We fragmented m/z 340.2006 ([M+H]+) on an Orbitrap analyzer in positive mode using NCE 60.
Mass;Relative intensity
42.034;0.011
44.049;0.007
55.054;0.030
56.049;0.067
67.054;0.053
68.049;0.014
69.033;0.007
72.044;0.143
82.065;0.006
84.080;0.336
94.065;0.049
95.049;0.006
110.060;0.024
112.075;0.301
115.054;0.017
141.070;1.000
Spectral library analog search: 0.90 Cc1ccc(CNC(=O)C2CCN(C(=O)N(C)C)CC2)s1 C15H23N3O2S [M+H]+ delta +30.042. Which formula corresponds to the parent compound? C20H25N3O2. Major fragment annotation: 141.070 C11H9+, 112.075 C6H10NO+, 84.080 C5H10N+, 72.044 C3H6NO+, 56.049 C3H6N+. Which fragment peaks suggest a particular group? 84.080 = tetrahydropyridinium (piperidine type). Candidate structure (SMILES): CN(C)C(=O)N1CCC(C(=O)NCc2cccc3ccccc23)CC1.
